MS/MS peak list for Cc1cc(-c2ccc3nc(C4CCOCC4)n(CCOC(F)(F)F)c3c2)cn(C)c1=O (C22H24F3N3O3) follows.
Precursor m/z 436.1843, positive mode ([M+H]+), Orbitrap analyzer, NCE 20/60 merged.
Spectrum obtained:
Intermediate: 253.1210; 266.1291; 278.1292; 290.1293; 304.1445; 306.1606
Dominant: 279.1370; 436.1846
